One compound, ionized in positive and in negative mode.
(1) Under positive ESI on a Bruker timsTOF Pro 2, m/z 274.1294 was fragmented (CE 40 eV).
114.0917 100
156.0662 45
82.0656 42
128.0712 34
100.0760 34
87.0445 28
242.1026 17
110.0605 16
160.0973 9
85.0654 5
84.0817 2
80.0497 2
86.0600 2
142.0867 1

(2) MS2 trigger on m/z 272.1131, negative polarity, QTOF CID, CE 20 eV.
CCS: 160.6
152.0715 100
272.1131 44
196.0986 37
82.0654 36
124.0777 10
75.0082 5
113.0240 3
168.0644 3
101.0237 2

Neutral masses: 273.1221 from 274.1294 as [M+H]+, 273.1204 from 272.1131 as [M-H]-.
FORMULA: C12H19NO6
FRAGMENTS: from the [M+H]+ precursor, 156.0662 C7H10NO3+; 128.0712 C6H10NO2+; 114.0917 C6H12NO+; 100.0760 C5H10NO+; 82.0656 C5H8N+
SMILES: COCC1(C(=O)O)CCCN1C(=O)C1COCCO1
